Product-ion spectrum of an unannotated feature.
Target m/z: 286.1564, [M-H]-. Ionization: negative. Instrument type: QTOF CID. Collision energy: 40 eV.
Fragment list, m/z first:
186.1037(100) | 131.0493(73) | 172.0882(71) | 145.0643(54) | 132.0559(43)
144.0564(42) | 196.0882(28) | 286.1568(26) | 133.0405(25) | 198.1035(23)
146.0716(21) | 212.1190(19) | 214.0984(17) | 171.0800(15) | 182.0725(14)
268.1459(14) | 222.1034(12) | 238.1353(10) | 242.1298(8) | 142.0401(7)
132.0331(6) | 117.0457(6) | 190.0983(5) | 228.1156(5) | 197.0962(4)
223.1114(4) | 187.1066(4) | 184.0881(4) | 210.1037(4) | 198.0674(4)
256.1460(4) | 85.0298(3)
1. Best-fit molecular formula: C16H21N3O2
2. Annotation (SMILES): CC1CN(c2nc3ccccc3[nH]2)CC2(CCCOC2)O1
3. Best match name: 4-(1H-1,3-benzodiazol-2-yl)-2-methyl-1,8-dioxa-4-azaspiro[5.5]undecane
